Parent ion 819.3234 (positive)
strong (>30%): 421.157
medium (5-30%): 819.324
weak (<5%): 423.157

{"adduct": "[2M+Na]+", "formula": "C22H26N2O3S", "instrument": "Bruker timsTOF Pro 2", "collision_energy": "20/40/60 eV combined", "ccs": "279.9"}
